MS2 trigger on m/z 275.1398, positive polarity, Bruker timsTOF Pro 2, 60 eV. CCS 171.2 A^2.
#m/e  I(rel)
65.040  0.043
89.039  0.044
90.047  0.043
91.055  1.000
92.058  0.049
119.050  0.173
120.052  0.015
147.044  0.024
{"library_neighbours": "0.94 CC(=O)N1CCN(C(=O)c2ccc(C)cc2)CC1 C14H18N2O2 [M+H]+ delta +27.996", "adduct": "[M+H]+", "formula": "C15H18N2O3", "precursor_ion": "C15H19N2O3+", "diagnostic_ions": "91.055 = benzyl/tropylium", "smiles": "C1CC(=O)NC(C)C1NC(=O)c1ccc2c(c1)COC2"}
